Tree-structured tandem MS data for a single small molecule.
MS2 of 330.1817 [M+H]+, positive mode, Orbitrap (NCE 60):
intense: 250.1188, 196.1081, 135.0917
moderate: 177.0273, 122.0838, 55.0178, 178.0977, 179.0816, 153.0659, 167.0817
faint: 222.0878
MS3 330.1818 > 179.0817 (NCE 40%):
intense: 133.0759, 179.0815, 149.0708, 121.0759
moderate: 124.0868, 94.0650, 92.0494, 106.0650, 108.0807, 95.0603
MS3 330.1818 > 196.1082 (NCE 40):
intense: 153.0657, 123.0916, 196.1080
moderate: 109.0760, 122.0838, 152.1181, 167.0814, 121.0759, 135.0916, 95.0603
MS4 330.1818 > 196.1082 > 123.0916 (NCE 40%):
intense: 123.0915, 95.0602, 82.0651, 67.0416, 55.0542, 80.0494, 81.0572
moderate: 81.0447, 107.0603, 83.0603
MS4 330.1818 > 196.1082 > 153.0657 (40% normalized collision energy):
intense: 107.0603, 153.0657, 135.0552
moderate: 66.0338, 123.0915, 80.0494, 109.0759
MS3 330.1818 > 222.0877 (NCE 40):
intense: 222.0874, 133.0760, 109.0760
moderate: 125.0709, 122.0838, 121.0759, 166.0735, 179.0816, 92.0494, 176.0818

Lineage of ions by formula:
C18H24N3O3+ -(C9H13NO)-> C9H11N2O2+
C18H24N3O3+ -(C9H10O)-> C9H14N3O2+ -(C2H3NO2)-> C7H11N2+
C18H24N3O3+ -(C9H10O)-> C9H14N3O2+ -(C2H5N)-> C7H9N2O2+
C18H24N3O3+ -(C8H12)-> C10H12N3O3+
formula: C18H23N3O3
smiles: C1C2C=CC(CC2)C1C(=O)N1CC(C(=O)O)C(c2cncn2C)C1
